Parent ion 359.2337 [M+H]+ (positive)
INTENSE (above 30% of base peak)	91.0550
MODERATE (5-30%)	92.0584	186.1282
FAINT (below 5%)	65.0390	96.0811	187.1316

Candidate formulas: C13H32ClFN6O2 (+1.4 ppm), C21H30N2O3 (+2.2 ppm), C17H34F3O2P (+4.4 ppm), C14H27FN8O2 (+6.5 ppm), C10H30N8O6 (-6.7 ppm); 29 CHNOPSFCl formulas within 10 ppm
MolecularFormula: C21H30N2O3
Equivalents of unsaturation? 8
Deduced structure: c1cccc(CN2CCCC(O)(CC(=O)N3CC4(CCCOC4)C3)C2)c1
Annotated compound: 2-(1-benzyl-3-hydroxypiperidin-3-yl)-1-{6-oxa-2-azaspiro[3.5]nonan-2-yl}ethan-1-one
Which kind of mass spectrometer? Bruker timsTOF Pro 2
Collision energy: 60 eV
Collision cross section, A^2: 191.4
